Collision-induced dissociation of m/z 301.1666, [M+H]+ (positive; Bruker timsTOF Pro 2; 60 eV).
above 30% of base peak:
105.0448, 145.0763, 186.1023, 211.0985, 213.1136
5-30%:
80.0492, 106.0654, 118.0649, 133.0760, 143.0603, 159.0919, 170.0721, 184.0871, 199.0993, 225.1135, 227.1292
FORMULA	C16H20N4O2
SMILES	Cc1nc(-c2ccncc2)nc(N2CCC(O)C(O)C2)c1C
NAME	rac-(3R,4S)-1-[5,6-dimethyl-2-(pyridin-4-yl)pyrimidin-4-yl]piperidine-3,4-diol
